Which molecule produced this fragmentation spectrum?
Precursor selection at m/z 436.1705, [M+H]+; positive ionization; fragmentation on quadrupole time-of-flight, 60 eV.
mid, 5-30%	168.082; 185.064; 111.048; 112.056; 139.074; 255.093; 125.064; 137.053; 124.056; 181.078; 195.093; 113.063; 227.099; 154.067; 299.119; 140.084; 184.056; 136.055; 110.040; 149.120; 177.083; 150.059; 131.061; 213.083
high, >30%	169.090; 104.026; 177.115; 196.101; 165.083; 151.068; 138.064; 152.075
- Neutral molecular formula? C21H26FN3O4S
- Putative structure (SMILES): CCN(CC)C(=O)c1ccc(S(=O)(=O)Nc2cc(F)cc(N3CCOCC3)c2)cc1
- Can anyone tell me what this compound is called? N,N-diethyl-4-{[3-fluoro-5-(morpholin-4-yl)phenyl]sulfamoyl}benzamide
